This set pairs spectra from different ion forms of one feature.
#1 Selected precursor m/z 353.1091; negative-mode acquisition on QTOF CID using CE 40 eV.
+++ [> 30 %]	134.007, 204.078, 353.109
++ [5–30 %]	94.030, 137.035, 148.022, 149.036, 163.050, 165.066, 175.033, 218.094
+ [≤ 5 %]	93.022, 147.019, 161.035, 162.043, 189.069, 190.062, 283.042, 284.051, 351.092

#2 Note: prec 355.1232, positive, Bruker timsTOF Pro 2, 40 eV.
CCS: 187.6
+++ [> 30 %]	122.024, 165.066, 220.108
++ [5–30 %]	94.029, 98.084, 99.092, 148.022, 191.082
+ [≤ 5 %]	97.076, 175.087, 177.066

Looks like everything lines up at 354.1164 from 353.1091 as [M-H]-; 354.1159 from 355.1232 as [M+H]+ neutral.
Empirical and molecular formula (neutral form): C18H18N4O2S. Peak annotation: from the [M-H]- precursor, 218.094 C11H12N3O2-; 204.078 C10H10N3O2-; 175.033 C9H7N2S-; 149.036 C7H5N2O2-; 134.007 C7H4NS-. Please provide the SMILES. O=C(c1cncc(O)c1)N1CCN(Cc2nc3ccccc3s2)CC1.
